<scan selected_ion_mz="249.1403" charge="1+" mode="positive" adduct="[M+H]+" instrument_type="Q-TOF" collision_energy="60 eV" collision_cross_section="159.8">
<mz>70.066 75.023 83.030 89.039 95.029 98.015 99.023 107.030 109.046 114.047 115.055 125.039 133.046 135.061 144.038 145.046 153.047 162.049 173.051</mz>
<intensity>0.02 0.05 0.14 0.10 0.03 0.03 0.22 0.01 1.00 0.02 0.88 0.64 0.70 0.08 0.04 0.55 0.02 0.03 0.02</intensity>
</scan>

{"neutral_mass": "248.1325", "precursor_ion": "C14H18FN2O+", "fragments": "145.046 C10H6F+; 135.061 C9H8F+; 133.046 C9H6F+; 109.046 C7H6F+; 99.023 C8H3+", "diagnostic_ions": "109.046 = fluorobenzyl; 70.066 = pyrrolinium (proline/pyrrolidine immonium)", "formula": "C14H17FN2O", "rdbe": "7", "groups": "amide; primary amine; benzene ring; pyrrolidine; aryl fluoride", "smiles": "NC1CCN(C(=O)C2CC2c2cccc(F)c2)C1", "name": "(3R)-1-[2-(3-fluorophenyl)cyclopropanecarbonyl]pyrrolidin-3-amine"}
